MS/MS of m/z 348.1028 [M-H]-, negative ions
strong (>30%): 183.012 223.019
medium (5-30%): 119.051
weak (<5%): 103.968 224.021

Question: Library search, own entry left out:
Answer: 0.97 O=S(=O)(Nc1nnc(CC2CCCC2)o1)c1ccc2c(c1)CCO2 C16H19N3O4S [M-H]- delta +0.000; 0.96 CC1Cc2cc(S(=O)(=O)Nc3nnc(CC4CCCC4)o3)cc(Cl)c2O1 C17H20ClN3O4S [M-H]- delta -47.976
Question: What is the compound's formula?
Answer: C16H19N3O4S
Question: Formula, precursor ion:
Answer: C16H18N3O4S-
Question: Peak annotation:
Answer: 183.012 C8H7O3S-; 119.051 C8H7O-
Question: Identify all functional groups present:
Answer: sulfonamide, benzene ring
Question: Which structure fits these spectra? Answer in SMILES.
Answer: O=S(=O)(Nc1nnc(C2CCCCC2)o1)c1ccc2c(c1)CCO2
Question: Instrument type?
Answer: Bruker timsTOF Pro 2
Question: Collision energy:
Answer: 40 eV
Question: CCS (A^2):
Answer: 186.2
